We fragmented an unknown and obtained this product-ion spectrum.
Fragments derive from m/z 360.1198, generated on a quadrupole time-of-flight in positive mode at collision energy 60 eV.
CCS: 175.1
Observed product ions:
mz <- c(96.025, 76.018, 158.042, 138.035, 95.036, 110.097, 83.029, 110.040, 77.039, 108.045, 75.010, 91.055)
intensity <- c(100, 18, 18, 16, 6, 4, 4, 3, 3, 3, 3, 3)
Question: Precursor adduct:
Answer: [M+H]+
Question: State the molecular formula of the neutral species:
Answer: C15H19F2N3O3S
Question: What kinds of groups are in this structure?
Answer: nitrile; sulfonamide; pyridine
Question: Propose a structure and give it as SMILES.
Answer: N#CC1(CNS(=O)(=O)c2cccnc2OCC(F)F)CCCCC1
